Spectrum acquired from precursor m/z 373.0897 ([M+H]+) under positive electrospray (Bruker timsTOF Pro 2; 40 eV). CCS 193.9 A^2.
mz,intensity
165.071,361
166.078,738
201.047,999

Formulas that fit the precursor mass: C18H17ClN4OS (+3.4 ppm), C16H10F6N4 (+3.9 ppm), C11H17F5O8 (-5.2 ppm), C13H17ClF4N4S (+6.9 ppm); 158 CHNOPSFCl formulas within 10 ppm
What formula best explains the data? C18H17ClN4OS
Note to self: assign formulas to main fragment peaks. 201.047 C13H10Cl+, 166.078 C13H10+, 165.071 C13H9+
Translate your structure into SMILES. Cn1cnnc1SCC(=O)NC(c1ccccc1)c1ccc(Cl)cc1
Name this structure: N-[(4-chlorophenyl)(phenyl)methyl]-2-[(4-methyl-4H-1,2,4-triazol-3-yl)sulfanyl]acetamide
